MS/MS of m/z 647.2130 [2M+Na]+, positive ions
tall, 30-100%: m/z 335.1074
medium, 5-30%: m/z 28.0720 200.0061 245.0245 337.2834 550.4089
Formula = C17H16N2O4
Smiles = O=C(NC1(C(=O)O)CC1)c1cccc(OCc2cccnc2)c1
Name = 1-{3-[(pyridin-3-yl)methoxy]benzamido}cyclopropane-1-carboxylic acid
Instrument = Bruker timsTOF Pro 2
Collision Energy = 60 eV
Ccs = 290.6
